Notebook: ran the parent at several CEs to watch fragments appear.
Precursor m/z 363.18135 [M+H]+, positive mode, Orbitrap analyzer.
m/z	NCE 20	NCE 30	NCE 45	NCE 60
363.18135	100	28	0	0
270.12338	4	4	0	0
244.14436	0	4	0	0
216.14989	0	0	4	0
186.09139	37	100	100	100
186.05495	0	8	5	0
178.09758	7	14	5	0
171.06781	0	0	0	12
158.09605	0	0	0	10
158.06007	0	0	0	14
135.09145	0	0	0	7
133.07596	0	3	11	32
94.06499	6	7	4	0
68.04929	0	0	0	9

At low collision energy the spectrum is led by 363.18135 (C21H23N4O2+); at high energy, 186.09139 (C12H12NO+) takes over.
Fragment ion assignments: 186.09139 C12H12NO+, 178.09758 C9H12N3O+, 171.06781 C11H9NO+, 158.09605 C11H12N+, 158.06007 C10H8NO+, 133.07596 C8H9N2+. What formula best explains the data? C21H22N4O2. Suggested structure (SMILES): Cc1cc(C(=O)N2CCCC(c3nc4ccccc4o3)C2)nc(C2CC2)n1.
